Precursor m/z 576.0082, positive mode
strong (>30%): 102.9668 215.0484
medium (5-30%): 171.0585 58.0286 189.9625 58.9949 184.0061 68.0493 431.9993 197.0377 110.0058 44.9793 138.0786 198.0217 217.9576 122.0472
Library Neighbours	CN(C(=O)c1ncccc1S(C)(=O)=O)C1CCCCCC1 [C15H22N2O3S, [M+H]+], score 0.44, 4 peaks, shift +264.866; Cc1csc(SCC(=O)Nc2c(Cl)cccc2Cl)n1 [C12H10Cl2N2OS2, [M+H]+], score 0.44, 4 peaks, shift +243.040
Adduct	[M+H]+
Neutral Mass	575.0021
Formula	C17H17N7O8S4
Precursor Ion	C17H18N7O8S4+
Class	Beta lactams
Groups	carboxylic acid; amide; lactam; methoxy; thioether
Name	cefotetan
Smiles	COC1(NC(=O)C2SC(=C(C(N)=O)C(=O)O)S2)C(=O)N2C(C(=O)O)=C(CSc3nnnn3C)CSC21
Instrument	Orbitrap ID-X, MSn scans merged into one pseudo-MS2
Collision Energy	stepped or merged NCE 15/20/40/60
